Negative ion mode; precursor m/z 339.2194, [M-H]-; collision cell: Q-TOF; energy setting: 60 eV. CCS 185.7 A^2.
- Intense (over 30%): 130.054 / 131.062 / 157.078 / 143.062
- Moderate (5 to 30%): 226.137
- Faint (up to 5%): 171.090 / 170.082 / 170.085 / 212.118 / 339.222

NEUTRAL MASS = 340.2263
PRECURSOR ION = C20H27N4O-
FRAGMENTS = 157.078 C10H9N2-, 131.062 C8H7N2-, 130.054 C8H6N2-
FORMULA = C20H28N4O
RDBE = 9
GROUPS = amide, tertiary amine, benzene ring, piperidine, imidazole
SMILES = O=C(CN1CCC(Cc2nc3ccccc3[nH]2)CC1)N1CCCCC1
